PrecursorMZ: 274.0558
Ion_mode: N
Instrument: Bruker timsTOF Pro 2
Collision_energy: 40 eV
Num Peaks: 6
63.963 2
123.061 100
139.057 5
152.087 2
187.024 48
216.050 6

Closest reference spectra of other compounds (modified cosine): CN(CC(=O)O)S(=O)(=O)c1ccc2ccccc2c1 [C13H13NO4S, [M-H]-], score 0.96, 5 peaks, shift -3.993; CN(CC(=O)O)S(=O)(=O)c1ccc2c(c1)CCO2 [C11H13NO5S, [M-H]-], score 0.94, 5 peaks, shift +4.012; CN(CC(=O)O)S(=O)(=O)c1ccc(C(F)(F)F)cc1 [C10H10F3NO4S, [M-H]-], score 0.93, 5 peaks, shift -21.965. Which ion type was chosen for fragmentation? [M-H]-. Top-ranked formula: C11H14FNO4S. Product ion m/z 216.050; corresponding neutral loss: C2H2O2. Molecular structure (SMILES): Fc1c(C)cc(S(=O)(=O)N(C)CC(=O)O)cc1C.
